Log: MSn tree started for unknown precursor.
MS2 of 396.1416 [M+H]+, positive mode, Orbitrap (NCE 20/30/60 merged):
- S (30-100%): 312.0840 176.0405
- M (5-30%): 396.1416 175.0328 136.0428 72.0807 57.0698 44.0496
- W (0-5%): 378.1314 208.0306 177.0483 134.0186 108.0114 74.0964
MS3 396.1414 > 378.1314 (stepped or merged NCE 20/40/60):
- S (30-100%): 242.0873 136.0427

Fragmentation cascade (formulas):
C18H26N3O3S2+ -(H2O)-> C18H24N3O2S2+
Which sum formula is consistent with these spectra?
C18H25N3O3S2
So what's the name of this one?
FASN-IN-1
SMILES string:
C(=O)(Nc1nc(-c2ccc(S(=O)(=O)N(CC)CC)cc2)cs1)C(C)CC
